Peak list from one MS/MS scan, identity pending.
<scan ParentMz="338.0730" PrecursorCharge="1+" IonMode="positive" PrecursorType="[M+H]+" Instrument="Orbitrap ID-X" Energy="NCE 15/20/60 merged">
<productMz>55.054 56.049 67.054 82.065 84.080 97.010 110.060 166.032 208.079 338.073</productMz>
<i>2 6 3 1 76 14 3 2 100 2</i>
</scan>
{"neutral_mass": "337.0652", "precursor_ion": "C15H17ClN3O2S+", "fragments": "208.079 C11H14NOS+, 110.060 C6H8NO+, 97.010 C5H5S+, 84.080 C5H10N+, 56.049 C3H6N+", "diagnostic_ions": "84.080 = tetrahydropyridinium (piperidine type)", "formula": "C15H16ClN3O2S", "rdbe": "9", "groups": "amide; piperidine; thiophene; pyrimidine; aryl chloride", "smiles": "O=C(Cc1cccs1)N1CCCC(Oc2ncc(Cl)cn2)C1"}
